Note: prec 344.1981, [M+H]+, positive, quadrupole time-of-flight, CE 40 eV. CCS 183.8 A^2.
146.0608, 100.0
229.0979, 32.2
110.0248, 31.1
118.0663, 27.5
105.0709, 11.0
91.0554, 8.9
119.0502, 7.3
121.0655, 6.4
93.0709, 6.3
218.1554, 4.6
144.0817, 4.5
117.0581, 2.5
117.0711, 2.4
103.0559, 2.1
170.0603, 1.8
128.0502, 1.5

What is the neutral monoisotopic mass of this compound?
343.1896
Best-fit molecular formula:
C19H25N3O3
What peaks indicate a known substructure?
91.0554 = benzyl/tropylium
functional_groups:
amide; tertiary amine; benzene ring; morpholine
Connectivity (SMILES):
Cc1cc(C(=O)NCc2ccccc2CN2CC(C)OC(C)C2)no1
